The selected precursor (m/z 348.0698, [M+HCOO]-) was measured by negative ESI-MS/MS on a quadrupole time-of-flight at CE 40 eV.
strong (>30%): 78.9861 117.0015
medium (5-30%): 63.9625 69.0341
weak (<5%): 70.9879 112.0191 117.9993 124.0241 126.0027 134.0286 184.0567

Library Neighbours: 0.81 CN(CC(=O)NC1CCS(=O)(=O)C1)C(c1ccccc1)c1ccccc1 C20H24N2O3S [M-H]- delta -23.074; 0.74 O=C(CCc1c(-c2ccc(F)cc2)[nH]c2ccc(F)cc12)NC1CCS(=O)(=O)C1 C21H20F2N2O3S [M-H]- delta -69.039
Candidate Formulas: C11H9N7O4 (0.0 ppm), C11H17N3O3S2 (+1.5 ppm), C16H11F2NO3 (+3.0 ppm), C9H19FNO5PS (+3.4 ppm); 50 CHNOPSFCl formulas within 10 ppm
Formula: C11H17N3O3S2
Fragments: 184.0567 C7H10N3OS-; 134.0286 C4H8NO2S-; 117.0015 C4H5O2S-; 78.9861 CH3O2S-; 69.0341 C4H5O-; 63.9625 O2S-
Smiles: Cc1nc(CCNC(=O)NC2CCS(=O)(=O)C2)cs1
Name: 1-(1,1-dioxo-1lambda6-thiolan-3-yl)-3-[2-(2-methyl-1,3-thiazol-4-yl)ethyl]urea
